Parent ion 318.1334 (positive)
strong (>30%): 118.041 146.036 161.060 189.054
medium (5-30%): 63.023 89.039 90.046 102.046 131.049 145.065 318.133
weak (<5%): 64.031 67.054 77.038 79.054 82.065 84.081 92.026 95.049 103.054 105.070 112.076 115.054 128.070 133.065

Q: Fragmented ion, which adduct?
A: [M+H]+
Q: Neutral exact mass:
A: 317.1263
Q: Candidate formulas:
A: C15H21F2NO2S (+0.1 ppm), C17H19NO5 (-0.6 ppm), C9H23N3O7S (+1.4 ppm), C10H22ClF2N5S (+2.8 ppm); 23 CHNOPSFCl formulas within 5 ppm
Q: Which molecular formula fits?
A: C17H19NO5
Q: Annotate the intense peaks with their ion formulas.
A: 189.054 C11H9O3+, 161.060 C10H9O2+, 146.036 C9H6O2+, 118.041 C8H6O+, 102.046 C8H6+, 90.046 C7H6+, 89.039 C7H5+, 63.023 C5H3+
Q: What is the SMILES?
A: COc1ccc2c(c1)C=C(C(=O)N1CCC(C(=O)O)CC1)CO2
Q: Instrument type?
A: Orbitrap ID-X, MSn scans merged into one pseudo-MS2
Q: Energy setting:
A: NCE 20/30/40/60 merged
